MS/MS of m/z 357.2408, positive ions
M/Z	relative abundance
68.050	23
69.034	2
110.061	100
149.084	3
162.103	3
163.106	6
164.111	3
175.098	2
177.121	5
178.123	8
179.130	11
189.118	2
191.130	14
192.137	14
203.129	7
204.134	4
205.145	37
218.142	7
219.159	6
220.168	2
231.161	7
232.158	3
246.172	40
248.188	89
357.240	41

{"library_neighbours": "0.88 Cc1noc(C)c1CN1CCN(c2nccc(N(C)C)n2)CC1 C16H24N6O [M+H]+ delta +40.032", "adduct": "[M+H]+", "candidate_formulas": "C18H32F4O2 (-0.9 ppm), C19H28N6O (+3.0 ppm), C15H34ClFN4O2 (-5.4 ppm), C13H33ClN6O3 (+9.1 ppm); 26 CHNOPSFCl formulas within 10 ppm", "formula": "C19H28N6O", "precursor_ion": "C19H29N6O+", "fragments": "248.188 C13H22N5+, 246.172 C13H20N5+, 205.145 C11H17N4+, 110.061 C6H8NO+, 68.050 C4H6N+", "groups": "tertiary amine, piperidine, piperazine, pyrimidine", "smiles": "Cc1noc(C)c1CN1CCN(c2ccnc(N3CCCCC3)n2)CC1", "instrument": "Bruker timsTOF Pro 2", "collision_energy": "40 eV", "ccs": "197.6"}
